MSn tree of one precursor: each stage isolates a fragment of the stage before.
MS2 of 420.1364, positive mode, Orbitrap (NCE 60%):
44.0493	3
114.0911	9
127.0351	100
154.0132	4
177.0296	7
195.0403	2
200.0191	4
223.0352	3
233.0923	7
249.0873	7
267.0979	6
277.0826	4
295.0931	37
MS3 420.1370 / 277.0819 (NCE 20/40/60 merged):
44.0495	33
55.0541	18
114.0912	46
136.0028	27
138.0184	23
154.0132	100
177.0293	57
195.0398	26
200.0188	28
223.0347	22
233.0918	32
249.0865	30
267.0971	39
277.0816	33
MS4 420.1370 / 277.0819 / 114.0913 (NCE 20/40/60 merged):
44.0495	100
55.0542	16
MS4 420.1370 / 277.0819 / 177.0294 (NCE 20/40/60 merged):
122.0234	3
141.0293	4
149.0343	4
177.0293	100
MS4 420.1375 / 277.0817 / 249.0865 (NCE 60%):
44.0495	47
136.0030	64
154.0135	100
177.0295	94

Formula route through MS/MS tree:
C20H20F2N3O5+, minus C7H7F2N gives C13H13N2O5+, minus C7HNO4 gives C6H12NO+
C20H20F2N3O5+, minus C7H7F2N gives C13H13N2O5+, minus C5H8O2 gives C8H5N2O3+
C20H20F2N3O5+, minus C7H7F2N gives C13H13N2O5+, minus CO gives C12H13N2O4+
{"adduct": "[M+H]+", "formula": "C20H19F2N3O5", "smiles": "CC1CCOC2Cn3cc(C(=O)NCc4ccc(F)cc4F)c(=O)c(O)c3C(=O)N12", "name": "Dolutegravir"}
